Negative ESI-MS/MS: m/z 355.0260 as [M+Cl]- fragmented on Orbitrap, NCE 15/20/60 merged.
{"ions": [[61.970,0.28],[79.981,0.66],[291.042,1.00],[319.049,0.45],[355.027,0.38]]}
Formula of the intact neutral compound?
C11H11F3N4O2S
Major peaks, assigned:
319.049 C11H10F3N4O2S-; 79.981 H2NO2S-
Suggested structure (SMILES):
NS(=O)(=O)CCc1cn(-c2ccccc2C(F)(F)F)nn1
